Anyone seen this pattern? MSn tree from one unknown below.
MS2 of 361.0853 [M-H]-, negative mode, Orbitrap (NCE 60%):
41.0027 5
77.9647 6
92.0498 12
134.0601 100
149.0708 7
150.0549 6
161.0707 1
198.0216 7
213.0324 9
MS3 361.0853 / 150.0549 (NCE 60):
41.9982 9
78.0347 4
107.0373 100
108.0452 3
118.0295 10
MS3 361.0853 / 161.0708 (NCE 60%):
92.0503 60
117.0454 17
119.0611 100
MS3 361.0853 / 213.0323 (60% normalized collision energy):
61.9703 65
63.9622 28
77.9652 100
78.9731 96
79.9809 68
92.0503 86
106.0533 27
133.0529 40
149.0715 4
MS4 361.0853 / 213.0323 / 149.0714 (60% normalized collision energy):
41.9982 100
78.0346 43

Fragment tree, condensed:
C17H17N2O5S-, minus C9H8O2 gives C8H9N2O3S-
What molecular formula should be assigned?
C17H18N2O5S
Best-matching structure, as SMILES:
CC(=O)Nc1ccc(S(=O)(=O)NC(Cc2ccccc2)C(=O)O)cc1
